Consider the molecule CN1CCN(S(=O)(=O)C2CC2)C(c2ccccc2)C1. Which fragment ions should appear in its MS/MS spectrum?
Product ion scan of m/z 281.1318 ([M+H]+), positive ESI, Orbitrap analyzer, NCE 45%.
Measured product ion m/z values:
strong (>30%): 133.0883 [C9H11N+] 134.0962 [C9H12N+] 146.0962 [C10H12N+] 148.0425 [C5H10NO2S+]
medium (5-30%): 41.0385 [C3H5+] 42.0337 [C2H4N+] 44.0494 [C2H6N+] 56.0493 [C3H6N+] 58.0649 [C3H8N+] 84.0805 [C5H10N+] 85.0757 [C4H9N2+] 105.0696 [C8H9+] 117.0697 [C9H9+] 119.0727 [C8H9N+] 132.0805 [C9H10N+] 144.0806 [C10H10N+] 160.1120 [C11H14N+]
weak (<5%): 131.0727 [C9H9N+] 158.0964 [C11H12N+] 281.1322 [C14H21N2O2S+]
